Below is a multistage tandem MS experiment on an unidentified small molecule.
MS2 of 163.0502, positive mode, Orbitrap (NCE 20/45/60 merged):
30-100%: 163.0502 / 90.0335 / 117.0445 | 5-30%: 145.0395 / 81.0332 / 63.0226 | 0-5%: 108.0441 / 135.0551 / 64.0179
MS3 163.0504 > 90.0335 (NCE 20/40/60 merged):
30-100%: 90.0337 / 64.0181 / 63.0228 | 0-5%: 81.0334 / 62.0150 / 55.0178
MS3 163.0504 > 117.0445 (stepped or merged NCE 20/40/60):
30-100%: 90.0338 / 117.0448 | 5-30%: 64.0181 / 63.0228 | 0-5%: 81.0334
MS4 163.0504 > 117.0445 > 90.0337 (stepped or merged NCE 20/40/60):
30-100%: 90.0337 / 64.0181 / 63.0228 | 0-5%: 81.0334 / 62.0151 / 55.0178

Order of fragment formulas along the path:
C8H7N2O2+ -(CH2O2)-> C7H5N2+ -(CHN)-> C6H4N+
adduct	[M+H]+
formula	C8H6N2O2
smiles	O=C(O)c1cccc2cn[nH]c12
name	1H-Indazole-7-carboxylic acid
